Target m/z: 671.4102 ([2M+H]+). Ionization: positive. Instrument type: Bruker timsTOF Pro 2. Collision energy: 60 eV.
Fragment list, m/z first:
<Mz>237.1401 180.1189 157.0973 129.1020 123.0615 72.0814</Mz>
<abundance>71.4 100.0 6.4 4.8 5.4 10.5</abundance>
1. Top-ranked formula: C18H26FN3O2
2. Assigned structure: CC(C)C(N)C(=O)NCC(=O)N(CCc1cccc(F)c1)C1CC1
